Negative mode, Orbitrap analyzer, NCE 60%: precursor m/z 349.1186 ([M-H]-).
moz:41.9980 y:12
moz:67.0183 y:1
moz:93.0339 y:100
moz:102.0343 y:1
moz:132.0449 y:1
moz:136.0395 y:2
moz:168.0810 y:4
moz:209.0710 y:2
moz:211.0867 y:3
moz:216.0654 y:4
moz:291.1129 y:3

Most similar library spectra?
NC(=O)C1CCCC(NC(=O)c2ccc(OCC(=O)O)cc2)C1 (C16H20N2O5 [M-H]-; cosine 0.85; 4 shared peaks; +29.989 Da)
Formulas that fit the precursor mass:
C8H18F4N8OS (-0.5 ppm), C18H20F2N2OS (-1.6 ppm), C20H18N2O4 (-2.2 ppm); 42 CHNOPSFCl formulas within 5 ppm
Neutral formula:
C20H18N2O4
Which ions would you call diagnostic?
41.9980 = cyanate
What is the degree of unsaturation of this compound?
13
Annotation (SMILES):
C(Oc1ccccc1)C(=O)Nc1cccc(C(=O)NCc2ccco2)c1
Best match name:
N-(2-furylmethyl)-3-[(phenoxyacetyl)amino]benzamide
